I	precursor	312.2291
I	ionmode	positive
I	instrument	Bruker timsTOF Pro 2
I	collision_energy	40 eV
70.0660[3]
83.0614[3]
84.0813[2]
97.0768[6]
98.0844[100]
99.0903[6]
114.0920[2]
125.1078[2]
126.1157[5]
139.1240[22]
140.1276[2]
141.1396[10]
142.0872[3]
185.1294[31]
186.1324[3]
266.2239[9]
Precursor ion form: [M+H]+
Mass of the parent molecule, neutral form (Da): 311.2209
Candidate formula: C16H29N3O3
Neutral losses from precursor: CH2O2 (formic acid (or H2O + CO)) to 266.2239
Unsaturation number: 4
Top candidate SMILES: CCC(C(=O)O)N1CCN(CC(=O)NC2CCCCC2)CC1
